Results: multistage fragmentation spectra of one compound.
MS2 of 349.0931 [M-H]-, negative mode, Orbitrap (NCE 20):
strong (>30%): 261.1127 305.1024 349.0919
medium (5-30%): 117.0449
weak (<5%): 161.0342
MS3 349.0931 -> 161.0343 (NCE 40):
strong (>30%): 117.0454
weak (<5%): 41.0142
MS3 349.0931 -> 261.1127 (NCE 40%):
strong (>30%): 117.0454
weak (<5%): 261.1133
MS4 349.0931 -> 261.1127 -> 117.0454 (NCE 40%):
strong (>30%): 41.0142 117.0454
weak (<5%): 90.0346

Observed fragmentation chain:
C18H13N4O4- -(C2O4)-> C16H13N4-
FORMULA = C18H14N4O4
SMILES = O=C(O)c1ccc(Nc2nccc(Nc3cccc(C(=O)O)c3)n2)cc1
